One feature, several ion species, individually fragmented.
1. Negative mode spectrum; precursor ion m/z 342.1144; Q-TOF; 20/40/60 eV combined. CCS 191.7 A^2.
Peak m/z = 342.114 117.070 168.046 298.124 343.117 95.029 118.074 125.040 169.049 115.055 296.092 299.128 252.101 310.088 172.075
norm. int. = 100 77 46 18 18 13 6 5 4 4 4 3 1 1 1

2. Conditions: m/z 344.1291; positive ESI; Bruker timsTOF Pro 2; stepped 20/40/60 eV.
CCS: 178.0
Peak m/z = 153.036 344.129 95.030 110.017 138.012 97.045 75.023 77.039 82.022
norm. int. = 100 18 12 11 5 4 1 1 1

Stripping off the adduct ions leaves 343.1217 from 342.1144 as [M-H]-; 343.1218 from 344.1291 as [M+H]+.
1. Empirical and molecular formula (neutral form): C19H18FNO4
2. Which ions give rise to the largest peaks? from the [M+H]+ precursor, 153.036 C8H6FO2+; 138.012 C7H3FO2+; 110.017 C6H3FO+; 97.045 C6H6F+; 95.030 C6H4F+
3. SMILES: COc1ccc(F)cc1C(=O)N1CC(C(=O)O)C(c2ccccc2)C1
4. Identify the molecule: rac-(3R,4R)-1-(5-fluoro-2-methoxybenzoyl)-4-phenylpyrrolidine-3-carboxylic acid
